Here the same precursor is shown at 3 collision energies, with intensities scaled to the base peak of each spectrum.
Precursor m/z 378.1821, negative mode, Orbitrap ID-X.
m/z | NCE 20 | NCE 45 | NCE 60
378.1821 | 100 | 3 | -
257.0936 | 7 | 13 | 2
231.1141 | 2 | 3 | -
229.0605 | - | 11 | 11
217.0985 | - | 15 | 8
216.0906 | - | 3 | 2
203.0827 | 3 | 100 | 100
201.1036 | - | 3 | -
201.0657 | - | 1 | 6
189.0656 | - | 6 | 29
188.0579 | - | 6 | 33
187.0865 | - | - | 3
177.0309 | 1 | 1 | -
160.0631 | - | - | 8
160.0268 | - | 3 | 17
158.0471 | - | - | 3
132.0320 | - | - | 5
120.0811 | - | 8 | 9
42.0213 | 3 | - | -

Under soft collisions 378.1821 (C22H24N3O3-) leads; under hard collisions 203.0827 (C11H11N2O2-) leads.
ADDUCT: [M-H]-
FRAGMENTS: 257.0936 C14H13N2O3-; 229.0605 C12H9N2O3-; 217.0985 C12H13N2O2-; 203.0827 C11H11N2O2-; 189.0656 C10H9N2O2-; 188.0579 C10H8N2O2-
FORMULA: C22H25N3O3
SMILES: CCc1ccc(NC(=O)Cn2c(C(C)C)nc3cc4c(cc32)OCCO4)cc1
